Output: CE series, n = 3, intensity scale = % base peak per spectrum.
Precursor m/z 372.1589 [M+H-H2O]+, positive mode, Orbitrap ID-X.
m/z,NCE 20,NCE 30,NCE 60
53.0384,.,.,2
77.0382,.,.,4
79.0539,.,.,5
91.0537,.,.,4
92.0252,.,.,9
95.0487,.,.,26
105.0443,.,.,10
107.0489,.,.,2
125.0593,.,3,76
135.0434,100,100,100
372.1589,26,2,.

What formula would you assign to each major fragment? 135.0434 C8H7O2+, 95.0487 C6H7O+
Determine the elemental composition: C24H23NO4
Structure, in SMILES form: CCC(Oc1cccc(NC(=O)c2cccc(OC)c2)c1)C(=O)c1ccccc1
Name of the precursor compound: N-[3-(1-benzoylpropoxy)phenyl]-3-methoxybenzamide
